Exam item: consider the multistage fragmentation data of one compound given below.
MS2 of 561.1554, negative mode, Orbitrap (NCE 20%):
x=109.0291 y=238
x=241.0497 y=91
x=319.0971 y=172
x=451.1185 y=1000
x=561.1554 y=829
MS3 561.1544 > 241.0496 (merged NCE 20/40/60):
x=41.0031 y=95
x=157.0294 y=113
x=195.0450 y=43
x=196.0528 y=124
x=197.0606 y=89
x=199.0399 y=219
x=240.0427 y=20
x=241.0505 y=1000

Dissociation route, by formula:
C34H25O8- -(C20H16O4)-> C14H9O4-
Adduct	[M-H]-
Formula	C34H26O8
Np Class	Shikimates and Phenylpropanoids / Isoflavonoids
Name	Albanol A
Smiles	CC1=CC2c3c(O)cc(-c4cc5ccc(O)cc5o4)cc3OC3(c4ccc(O)cc4O)Oc4cc(O)ccc4C(C1)C23
Main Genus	Morus
